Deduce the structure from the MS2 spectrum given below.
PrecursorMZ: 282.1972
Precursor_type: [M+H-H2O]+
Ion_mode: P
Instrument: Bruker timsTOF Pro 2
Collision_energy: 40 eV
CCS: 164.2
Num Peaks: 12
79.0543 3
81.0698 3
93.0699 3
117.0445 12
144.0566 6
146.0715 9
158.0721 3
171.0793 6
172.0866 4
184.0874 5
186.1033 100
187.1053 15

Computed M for [M+H-H2O]+: 282.1972 + 17.0033 = 299.2005
Entry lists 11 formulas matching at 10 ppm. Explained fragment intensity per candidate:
C15H26FN3O2 -1.4 ppm, 9%
C18H25N3O +2.4 ppm, 91%
C16H30NO2P -3.1 ppm, 78%
C17H30ClNO -3.7 ppm, 76%
C8H23F2N9O +3.8 ppm, 66%
Record: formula C18H25N3O; mass accuracy +2.4 ppm; RDBE 8; chosen by fragment support.
Proposed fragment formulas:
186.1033 C11H12N3+, loss of C7H12
171.0793 C10H9N3+, loss of C8H15
146.0715 C8H8N3+, loss of C10H16
144.0566 C8H6N3+, loss of C10H18
117.0445 C7H5N2+, loss of C11H19N
Everything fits Cc1ccc(N2CCCC2C2CCCCC2(C)O)nc1C#N, a C18H25N3O molecule.
